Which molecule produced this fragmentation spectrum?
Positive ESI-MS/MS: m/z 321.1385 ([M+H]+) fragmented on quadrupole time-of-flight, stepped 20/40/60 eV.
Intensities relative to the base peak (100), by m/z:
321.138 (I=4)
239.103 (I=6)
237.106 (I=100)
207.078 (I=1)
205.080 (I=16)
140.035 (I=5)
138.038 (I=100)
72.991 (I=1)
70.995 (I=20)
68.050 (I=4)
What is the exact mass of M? 320.1307. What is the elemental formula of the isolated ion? C15H21N4O2S+. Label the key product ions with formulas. 237.106 C12H17N2OS+, 205.080 C11H13N2S+, 138.038 C7H8NS+. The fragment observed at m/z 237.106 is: C12H17N2OS+. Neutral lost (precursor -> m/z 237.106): C3H4N2O. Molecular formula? C15H20N4O2S. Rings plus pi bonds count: 8. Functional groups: methoxy, tertiary amine, pyrrolidine, thiazole. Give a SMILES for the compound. COC1CC(c2nc(C)no2)N(Cc2csc(C3CC3)n2)C1. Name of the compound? 5-[(2R,4R)-1-[(2-cyclopropyl-1,3-thiazol-4-yl)methyl]-4-methoxypyrrolidin-2-yl]-3-methyl-1,2,4-oxadiazole.
